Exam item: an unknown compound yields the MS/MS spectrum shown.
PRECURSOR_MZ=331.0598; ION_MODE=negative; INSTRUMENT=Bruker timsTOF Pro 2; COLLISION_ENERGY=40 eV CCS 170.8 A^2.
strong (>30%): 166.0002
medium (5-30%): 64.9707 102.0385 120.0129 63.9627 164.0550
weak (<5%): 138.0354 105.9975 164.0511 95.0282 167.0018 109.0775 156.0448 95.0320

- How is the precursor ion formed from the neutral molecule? [M-H]-
- Give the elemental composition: C13H17FN2O3S2
- Annotated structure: O=C(NCCS(=O)(=O)N1CCSCC1)c1ccc(F)cc1
- Name: 4-fluoro-N-[2-(thiomorpholine-4-sulfonyl)ethyl]benzamide
